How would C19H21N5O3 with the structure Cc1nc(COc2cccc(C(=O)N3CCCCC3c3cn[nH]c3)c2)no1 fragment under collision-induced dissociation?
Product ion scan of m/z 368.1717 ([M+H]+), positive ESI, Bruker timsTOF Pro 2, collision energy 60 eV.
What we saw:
65.0397, 99 [C5H5+];
77.0393, 230 [C6H5+];
78.0344, 189 [C5H4N+];
80.0504, 123 [C5H6N+];
81.0454, 267 [C4H5N2+];
92.0264, 999 [C4H2N3+];
92.0502, 678 [C6H6N+];
97.0406, 103 [C4H5N2O+];
102.0345, 294 [C7H4N+];
104.0504, 155 [C7H6N+];
106.0293, 539 [C6H4NO+];
107.0369, 265;
119.0609, 745 [C7H7N2+];
120.0449, 685 [C7H6NO+];
121.0290, 156 [C7H5O2+];
130.0293, 307 [C8H4NO+];
132.0446, 196 [C8H6NO+];
147.0558, 478 [C8H7N2O+];
175.0503, 114 [C9H7N2O2+];
217.0618, 639 [C11H9N2O3+]
